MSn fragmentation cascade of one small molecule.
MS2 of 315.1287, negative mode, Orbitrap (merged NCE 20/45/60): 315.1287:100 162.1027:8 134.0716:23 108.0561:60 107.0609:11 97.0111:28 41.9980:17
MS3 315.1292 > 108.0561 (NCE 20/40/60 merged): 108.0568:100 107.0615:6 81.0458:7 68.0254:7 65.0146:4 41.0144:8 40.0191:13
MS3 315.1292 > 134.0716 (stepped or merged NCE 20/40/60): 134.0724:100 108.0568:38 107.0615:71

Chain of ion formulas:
C16H19N4OS- -(C11H13NOS)-> C5H6N3-
C16H19N4OS- -(C9H11NOS)-> C7H8N3-
{"adduct": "[M-H]-", "formula": "C16H20N4OS", "smiles": "Cc1csc(C(=O)N2CCC(Nc3cc(C)ncn3)CC2)c1", "name": "6-methyl-N-[1-(4-methylthiophene-2-carbonyl)piperidin-4-yl]pyrimidin-4-amine"}
